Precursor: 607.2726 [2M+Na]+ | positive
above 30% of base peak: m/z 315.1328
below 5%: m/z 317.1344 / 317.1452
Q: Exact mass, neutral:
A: 292.1423
Q: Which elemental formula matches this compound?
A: C15H20N2O4
Q: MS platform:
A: Bruker timsTOF Pro 2
Q: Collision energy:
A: 40 eV
Q: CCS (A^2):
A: 253.6
